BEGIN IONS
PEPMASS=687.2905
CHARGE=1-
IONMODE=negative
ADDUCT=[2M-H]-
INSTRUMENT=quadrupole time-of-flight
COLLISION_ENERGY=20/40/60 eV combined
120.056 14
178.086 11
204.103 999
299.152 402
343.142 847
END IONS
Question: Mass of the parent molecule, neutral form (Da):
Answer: 344.1485
Question: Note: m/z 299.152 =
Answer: C16H19N4O2-
Question: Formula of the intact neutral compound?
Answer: C17H20N4O4
Question: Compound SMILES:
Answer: CCCOc1cccc(C(=O)N2Cc3nnc(C)n3CC2C(=O)O)c1
